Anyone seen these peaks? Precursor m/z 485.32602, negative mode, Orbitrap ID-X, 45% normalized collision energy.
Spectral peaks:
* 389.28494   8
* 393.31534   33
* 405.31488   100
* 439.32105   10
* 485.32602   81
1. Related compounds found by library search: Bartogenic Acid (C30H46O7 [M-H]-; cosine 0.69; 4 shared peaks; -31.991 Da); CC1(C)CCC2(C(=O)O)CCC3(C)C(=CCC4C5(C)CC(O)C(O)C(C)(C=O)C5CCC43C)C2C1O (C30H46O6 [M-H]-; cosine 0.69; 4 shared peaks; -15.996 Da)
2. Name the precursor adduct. [M-H]-
3. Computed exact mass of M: 486.3345
4. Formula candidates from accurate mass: C21H45F3N6OS (+1.1 ppm), C18H47ClN10OS (-2.2 ppm), C30H46O5 (-2.5 ppm), C26H47F5S (+2.9 ppm), C23H43F5N4O (-4.9 ppm); 40 CHNOPSFCl formulas within 5 ppm
5. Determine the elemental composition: C30H46O5
6. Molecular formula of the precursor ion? C30H45O5-
7. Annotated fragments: 439.32105 C29H43O3-, 405.31488 C29H41O-, 393.31534 C28H41O-
8. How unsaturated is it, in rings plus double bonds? 8
9. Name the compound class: Prenol lipids / Triterpenoids
10. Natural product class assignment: Terpenoids; Triterpenoids; Oleanane triterpenoids
11. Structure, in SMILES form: CC1(C)CCC2(C(=O)O)C(O)CC3(C)C(=CCC4C5(C)CCC(O)C(C)(C=O)C5CCC43C)C2C1
12. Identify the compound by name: Quillaic acid
13. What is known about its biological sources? Quillaja saponaria
